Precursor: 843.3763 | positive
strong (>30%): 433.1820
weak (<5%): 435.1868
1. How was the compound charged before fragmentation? [2M+Na]+
2. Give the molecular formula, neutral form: C20H25F3N4O2
3. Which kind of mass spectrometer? Bruker timsTOF Pro 2
4. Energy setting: 40 eV
5. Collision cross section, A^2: 264.9
